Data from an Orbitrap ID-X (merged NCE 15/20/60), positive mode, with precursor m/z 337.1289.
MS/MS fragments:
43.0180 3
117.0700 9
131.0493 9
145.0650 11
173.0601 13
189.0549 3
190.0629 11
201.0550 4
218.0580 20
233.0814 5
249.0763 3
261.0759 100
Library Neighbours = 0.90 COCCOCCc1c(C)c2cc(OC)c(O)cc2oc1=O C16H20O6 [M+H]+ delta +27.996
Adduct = [M+H]+
Neutral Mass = 336.1209
Formula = C17H20O7
Smiles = COCCOCCc1c(C)c2cc(OC)c(O)c(C=O)c2oc1=O
